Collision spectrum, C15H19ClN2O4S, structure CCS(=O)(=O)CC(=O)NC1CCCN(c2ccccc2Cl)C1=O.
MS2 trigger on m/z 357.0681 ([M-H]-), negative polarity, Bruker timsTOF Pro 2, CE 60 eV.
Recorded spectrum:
m/z,intensidad
63.963,18
77.979,10
78.987,100
107.017,4
